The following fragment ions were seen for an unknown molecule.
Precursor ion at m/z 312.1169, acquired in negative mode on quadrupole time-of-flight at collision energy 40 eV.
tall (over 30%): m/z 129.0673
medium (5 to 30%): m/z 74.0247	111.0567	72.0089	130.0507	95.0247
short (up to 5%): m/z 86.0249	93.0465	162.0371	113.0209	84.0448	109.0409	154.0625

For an [M-H]- ion, the uncharged species has mass 312.1169 + 1.0073 = 313.1242 Da.
Formula: C14H17F2N3O3, +1.2 ppm, RDBE 7 (one of 35 candidates at 10 ppm).
Given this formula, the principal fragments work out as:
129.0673 C5H9N2O2-, loss of C9H7F2NO
111.0567 C5H7N2O-, loss of C9H9F2NO2
95.0247 C4H3N2O-, loss of C10H13F2NO2
74.0247 C2H4NO2-, loss of C12H12F2N2O
72.0089 C2H2NO2-, loss of C12H14F2N2O
Fragment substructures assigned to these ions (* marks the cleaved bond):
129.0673 *N1CCOC(C(N)=O)C1
74.0247 *OC(*)C(N)=O
72.0089 *OC(*)C(N)=O
Formula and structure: C14H17F2N3O3; CC(NC(=O)N1CCOC(C(N)=O)C1)c1cccc(F)c1F
Isomers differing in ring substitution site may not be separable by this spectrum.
